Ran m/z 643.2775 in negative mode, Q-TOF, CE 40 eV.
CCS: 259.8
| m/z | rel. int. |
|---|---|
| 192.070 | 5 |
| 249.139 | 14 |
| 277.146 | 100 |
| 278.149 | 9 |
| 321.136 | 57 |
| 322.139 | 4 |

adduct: [2M-H]-
fragments: 321.136 C18H17N4O2-; 277.146 C17H17N4-
formula: C18H18N4O2
rdbe: 12
smiles: n1nc(C=Cc2cc(C(=O)O)c3ccccc3n2)cn1C(C)(C)C
